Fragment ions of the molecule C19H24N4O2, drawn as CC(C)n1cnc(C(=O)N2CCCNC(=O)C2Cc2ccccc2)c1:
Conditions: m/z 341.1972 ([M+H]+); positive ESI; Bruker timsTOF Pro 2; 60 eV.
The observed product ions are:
m/z 79.055,25[C6H7+] 91.055,30[C7H7+] 94.041,192[C4H4N3+] 95.025,1000[C4H3N2O+] 103.055,45[C8H7+] 105.070,176[C8H9+] 117.058,49[C8H7N+] 124.051,27[C5H6N3O+] 130.066,80[C9H8N+] 132.082,98[C9H10N+] 136.088,135[C7H10N3+] 137.072,853[C7H9N2O+] 160.113,61[C11H14N+].
Ion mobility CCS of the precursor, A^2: 182.1
